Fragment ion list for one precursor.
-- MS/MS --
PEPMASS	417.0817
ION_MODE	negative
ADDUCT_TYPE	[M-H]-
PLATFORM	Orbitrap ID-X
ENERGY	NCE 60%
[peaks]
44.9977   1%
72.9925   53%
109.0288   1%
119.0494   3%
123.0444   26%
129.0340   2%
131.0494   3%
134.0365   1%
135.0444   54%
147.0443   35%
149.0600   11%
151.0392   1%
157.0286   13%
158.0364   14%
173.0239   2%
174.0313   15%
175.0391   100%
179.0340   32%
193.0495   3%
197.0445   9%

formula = C20H18O10
name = Salvianolic acid D
smiles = O=C(O)Cc1c(C=CC(=O)OC(Cc2ccc(O)c(O)c2)C(=O)O)ccc(O)c1O
